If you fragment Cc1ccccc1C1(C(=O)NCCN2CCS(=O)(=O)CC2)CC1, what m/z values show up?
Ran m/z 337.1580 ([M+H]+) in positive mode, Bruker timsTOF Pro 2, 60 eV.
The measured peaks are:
(91.055, 999) C7H7+, (131.086, 812) C10H11+, (116.062, 297) C9H8+, (129.070, 233) C10H9+, (115.055, 148) C9H7+, (202.123, 76) C13H16NO+, (103.055, 45) C8H7+, (128.062, 42) C10H8+, (173.084, 31) C11H11NO+, (172.076, 28) C11H10NO+, (158.097, 23) C11H12N+
CCS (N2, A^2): 184.5
